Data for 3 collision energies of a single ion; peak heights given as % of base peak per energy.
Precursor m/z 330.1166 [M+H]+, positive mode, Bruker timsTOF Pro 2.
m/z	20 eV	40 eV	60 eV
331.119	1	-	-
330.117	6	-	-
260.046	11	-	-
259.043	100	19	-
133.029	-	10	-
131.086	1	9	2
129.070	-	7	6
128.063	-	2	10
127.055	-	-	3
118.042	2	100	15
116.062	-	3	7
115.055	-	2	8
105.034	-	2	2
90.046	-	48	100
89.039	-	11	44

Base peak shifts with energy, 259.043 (C14H11O3S+) first, then 90.046 (C7H6+) at the top of the ramp.
Question: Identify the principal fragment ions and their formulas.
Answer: 259.043 C14H11O3S+, 118.042 C8H6O+, 90.046 C7H6+, 89.039 C7H5+
Question: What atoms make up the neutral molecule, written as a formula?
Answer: C18H19NO3S
Question: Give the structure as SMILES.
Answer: CN(C(=O)c1cccc(CS(=O)(=O)c2ccccc2)c1)C1CC1
